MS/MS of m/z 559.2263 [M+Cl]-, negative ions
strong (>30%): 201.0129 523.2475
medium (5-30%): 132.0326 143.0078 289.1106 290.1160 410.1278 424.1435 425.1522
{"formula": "C27H36N6O3S", "class": "Benzene and substituted derivatives / Benzenesulfonamides", "smiles": "S(=O)(=O)(NC(C)(C)C)c1cccc(Nc2nc(Nc3ccc(OCCN4CCCC4)cc3)ncc2C)c1", "name": "Fedratinib", "instrument": "Orbitrap ID-X", "collision_energy": "merged NCE 15/20/60"}
